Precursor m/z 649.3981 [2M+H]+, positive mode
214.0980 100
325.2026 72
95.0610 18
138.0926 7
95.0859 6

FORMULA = C19H24N4O
GROUPS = amide, aniline nitrogen, benzene ring, pyrrolidine, pyrazole
SMILES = Cn1cc(CNc2ccc(C(=O)N3CC4CCCC4C3)cc2)cn1
NAME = 4-[(3aR,6aS)-octahydrocyclopenta[c]pyrrole-2-carbonyl]-N-[(1-methyl-1H-pyrazol-4-yl)methyl]aniline
INSTRUMENT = Bruker timsTOF Pro 2
COLLISION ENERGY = 60 eV
CCS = 258.3
